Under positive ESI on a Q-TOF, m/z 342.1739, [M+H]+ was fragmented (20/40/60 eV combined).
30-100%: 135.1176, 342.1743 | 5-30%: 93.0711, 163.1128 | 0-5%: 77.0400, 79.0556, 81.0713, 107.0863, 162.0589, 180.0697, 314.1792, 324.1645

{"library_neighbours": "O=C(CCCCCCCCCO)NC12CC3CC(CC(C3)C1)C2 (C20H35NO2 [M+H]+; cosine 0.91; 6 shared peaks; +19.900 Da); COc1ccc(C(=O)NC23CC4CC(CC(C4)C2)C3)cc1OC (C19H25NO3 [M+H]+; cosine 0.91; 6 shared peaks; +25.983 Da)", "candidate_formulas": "C17H27NO4S (+1.6 ppm), C14H25F2NO6 (+4.8 ppm), C14H23N5O5 (-9.7 ppm); 38 CHNOPSFCl formulas within 10 ppm", "formula": "C17H27NO4S", "fragments": "324.1645 C17H26NO3S+, 163.1128 C11H15O+, 135.1176 C10H15+, 107.0863 C8H11+, 93.0711 C7H9+", "rdbe": "5", "smiles": "O=C(NCC1(O)CCS(=O)(=O)CC1)C1C2CC3CC(C2)CC1C3", "name": "N-[(4-hydroxy-1,1-dioxo-1lambda6-thian-4-yl)methyl]adamantane-2-carboxamide"}
